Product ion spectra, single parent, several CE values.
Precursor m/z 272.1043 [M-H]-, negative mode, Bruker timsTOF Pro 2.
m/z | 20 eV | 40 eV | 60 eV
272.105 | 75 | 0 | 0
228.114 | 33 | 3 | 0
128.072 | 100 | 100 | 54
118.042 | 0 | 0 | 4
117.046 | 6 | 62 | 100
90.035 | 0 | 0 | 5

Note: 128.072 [C6H10NO2-] is the top peak at low CE, replaced by 117.046 [C7H5N2-] once the energy is high.
Give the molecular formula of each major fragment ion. 228.114 C13H14N3O-; 128.072 C6H10NO2-; 117.046 C7H5N2-
State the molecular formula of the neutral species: C14H15N3O3
Candidate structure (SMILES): O=C(O)C1CCCN(C(=O)c2c[nH]c3ncccc23)C1
Compound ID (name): 1-{1H-pyrrolo[2,3-b]pyridine-3-carbonyl}piperidine-3-carboxylic acid
